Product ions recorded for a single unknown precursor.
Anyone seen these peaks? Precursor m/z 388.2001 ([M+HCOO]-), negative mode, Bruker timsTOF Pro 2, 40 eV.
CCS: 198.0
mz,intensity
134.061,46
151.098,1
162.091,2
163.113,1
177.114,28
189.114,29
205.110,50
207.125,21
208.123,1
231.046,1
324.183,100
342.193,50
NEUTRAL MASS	343.2008
PRECURSOR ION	C19H26N5O4-
FRAGMENTS	342.193 C18H24N5O2-; 324.183 C18H22N5O-; 205.110 C10H13N4O-
NEUTRAL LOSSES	CH2O2 (formic acid from the adduct) to 342.193
FORMULA	C18H25N5O2
RDBE	9
GROUPS	amide; alcohol; aniline nitrogen; benzene ring
SMILES	Cc1cccc(C(=O)NCC2CC(c3nnc(N(C)C)[nH]3)CC2O)c1
